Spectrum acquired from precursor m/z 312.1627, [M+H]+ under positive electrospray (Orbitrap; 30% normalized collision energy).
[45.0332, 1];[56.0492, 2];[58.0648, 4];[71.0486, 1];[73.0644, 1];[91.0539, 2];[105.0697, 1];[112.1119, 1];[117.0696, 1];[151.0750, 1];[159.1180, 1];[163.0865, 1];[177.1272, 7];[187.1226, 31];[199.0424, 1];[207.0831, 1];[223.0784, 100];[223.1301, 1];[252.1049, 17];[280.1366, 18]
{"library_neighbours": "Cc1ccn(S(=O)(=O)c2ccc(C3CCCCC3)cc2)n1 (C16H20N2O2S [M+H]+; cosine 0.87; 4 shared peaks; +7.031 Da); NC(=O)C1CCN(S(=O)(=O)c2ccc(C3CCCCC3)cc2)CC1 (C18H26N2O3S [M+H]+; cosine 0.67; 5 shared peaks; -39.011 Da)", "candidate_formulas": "C16H25NO3S (-0.3 ppm), C16H23ClFN3 (-3.3 ppm), C13H26FNO4S (-4.0 ppm); 13 CHNOPSFCl formulas within 5 ppm", "formula": "C16H25NO3S", "smiles": "COCCCNS(=O)(=O)c1ccc(C2CCCCC2)cc1"}
